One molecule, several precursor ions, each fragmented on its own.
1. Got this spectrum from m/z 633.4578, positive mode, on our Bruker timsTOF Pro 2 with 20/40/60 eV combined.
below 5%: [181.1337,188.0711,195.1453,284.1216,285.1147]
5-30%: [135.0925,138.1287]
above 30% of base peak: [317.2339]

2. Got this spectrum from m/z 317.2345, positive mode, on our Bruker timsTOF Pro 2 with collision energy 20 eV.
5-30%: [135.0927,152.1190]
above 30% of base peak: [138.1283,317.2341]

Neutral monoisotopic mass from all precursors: 316.2253 from 633.4578 as [2M+H]+; 316.2272 from 317.2345 as [M+H]+.
1. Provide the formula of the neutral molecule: C18H28N4O
2. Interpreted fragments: from the [M+H]+ precursor, 152.1190 C8H14N3+; 138.1283 C9H16N+; 135.0927 C8H11N2+
3. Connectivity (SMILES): Cn1nc(C2CC2)cc1CNC(=O)C1NCCC2CCCCC21
